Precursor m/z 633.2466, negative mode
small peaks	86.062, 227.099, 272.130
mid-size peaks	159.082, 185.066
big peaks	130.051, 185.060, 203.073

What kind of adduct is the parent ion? [2M-H]-. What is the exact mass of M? 317.1263. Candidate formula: C17H19NO5. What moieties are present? carboxylic acid, amide, benzene ring, morpholine, furan. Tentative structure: Cc1cc2occ(CC(=O)N3CCOCC3C(=O)O)c2cc1C. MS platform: Bruker timsTOF Pro 2. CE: 60 eV. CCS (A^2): 237.8.
